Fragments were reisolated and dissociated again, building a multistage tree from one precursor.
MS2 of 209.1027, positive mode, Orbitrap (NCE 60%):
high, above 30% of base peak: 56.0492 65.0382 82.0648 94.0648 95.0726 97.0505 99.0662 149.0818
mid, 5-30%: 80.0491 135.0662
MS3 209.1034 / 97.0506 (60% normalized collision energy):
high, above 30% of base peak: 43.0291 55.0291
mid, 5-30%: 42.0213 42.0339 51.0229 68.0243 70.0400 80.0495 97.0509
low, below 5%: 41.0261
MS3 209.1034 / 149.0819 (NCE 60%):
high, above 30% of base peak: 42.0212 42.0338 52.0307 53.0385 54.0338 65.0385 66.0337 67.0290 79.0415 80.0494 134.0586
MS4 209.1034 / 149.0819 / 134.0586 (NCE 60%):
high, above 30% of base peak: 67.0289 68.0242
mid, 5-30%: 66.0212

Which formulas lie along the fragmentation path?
C9H13N4O2+, minus C6H8O2 gives C3H5N4+
C9H13N4O2+, minus C2H4O2 gives C7H9N4+, minus CH3 gives C6H6N4+
adduct: [M+H]+
formula: C9H12N4O2
smiles: CC1=C(C(=O)O)C(C)n2ncnc2N1C
